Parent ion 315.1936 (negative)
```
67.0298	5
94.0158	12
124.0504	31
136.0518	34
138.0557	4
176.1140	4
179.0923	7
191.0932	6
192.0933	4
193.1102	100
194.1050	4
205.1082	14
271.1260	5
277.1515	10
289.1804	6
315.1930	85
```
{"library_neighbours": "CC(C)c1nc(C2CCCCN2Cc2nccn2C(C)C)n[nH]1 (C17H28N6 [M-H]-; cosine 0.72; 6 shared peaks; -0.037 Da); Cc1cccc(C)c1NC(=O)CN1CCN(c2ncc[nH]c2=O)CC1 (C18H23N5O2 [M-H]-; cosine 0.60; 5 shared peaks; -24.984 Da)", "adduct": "[M-H]-", "formula": "C16H24N6O", "smiles": "c1ncc(C(=O)N2CCCN(Cc3nccn3C(C)C)CC2)[nH]1", "name": "1-(1H-imidazole-5-carbonyl)-4-{[1-(propan-2-yl)-1H-imidazol-2-yl]methyl}-1,4-diazepane", "instrument": "Bruker timsTOF Pro 2", "collision_energy": "40 eV", "ccs": "196.2"}
